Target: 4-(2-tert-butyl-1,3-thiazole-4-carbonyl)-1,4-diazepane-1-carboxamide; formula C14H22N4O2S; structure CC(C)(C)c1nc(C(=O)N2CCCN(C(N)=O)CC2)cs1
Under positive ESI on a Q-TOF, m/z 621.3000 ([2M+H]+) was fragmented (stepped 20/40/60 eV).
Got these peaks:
  168.0487 (18) [C8H10NOS+]
  186.0585 (2)
  225.1060 (2) [C11H17N2OS+]
  268.1486 (18) [C13H22N3OS+]
  311.1537 (100) [C14H23N4O2S+]
Ion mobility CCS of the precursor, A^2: 233.5
